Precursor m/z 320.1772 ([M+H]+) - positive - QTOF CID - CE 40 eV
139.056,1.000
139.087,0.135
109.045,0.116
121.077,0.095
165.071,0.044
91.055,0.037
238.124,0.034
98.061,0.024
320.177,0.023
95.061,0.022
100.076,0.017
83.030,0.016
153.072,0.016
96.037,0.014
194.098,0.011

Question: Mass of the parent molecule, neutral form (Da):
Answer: 319.1696
Question: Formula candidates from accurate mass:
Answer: C17H22FN3O2 (+1.0 ppm), C12H25F4N3S (-1.9 ppm), C13H18FN9 (+9.4 ppm); 21 CHNOPSFCl formulas within 10 ppm
Question: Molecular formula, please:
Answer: C17H22FN3O2
Question: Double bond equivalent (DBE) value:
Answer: 8
Question: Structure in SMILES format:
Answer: c1nn(CC2CN(Cc3cc(F)cc(OC)c3)CCO2)cc1C
